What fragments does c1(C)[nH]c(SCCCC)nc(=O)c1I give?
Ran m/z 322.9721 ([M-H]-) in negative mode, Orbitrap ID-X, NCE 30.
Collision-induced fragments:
57.9750 0.15, 126.9040 1.00 "I-", 266.9077 0.24 "C5H4IN2OS-", 322.9702 0.10 "C9H12IN2OS-"
